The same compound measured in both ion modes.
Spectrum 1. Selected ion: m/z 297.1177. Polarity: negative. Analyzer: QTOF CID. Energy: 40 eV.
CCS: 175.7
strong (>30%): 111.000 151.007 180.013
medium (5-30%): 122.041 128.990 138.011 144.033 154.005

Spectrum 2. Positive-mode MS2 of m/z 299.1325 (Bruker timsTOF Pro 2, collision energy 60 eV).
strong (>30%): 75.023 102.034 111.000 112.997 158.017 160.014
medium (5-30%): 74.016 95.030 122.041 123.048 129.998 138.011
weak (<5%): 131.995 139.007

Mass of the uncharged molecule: 298.1250 from 297.1177 as [M-H]-, 298.1252 from 299.1325 as [M+H]+.
formula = C15H20ClFN2O
fragments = from the [M+H]+ precursor, 158.017 C7H6ClFN+; 129.998 C6H4ClF+; 111.000 C6H4Cl+; 102.034 C7H4N+; 75.023 C6H3+
name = 2-[(4-chloro-2-fluorophenyl)amino]-N-(4-methylcyclohexyl)acetamide
smiles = CC1CCC(NC(=O)CNc2ccc(Cl)cc2F)CC1
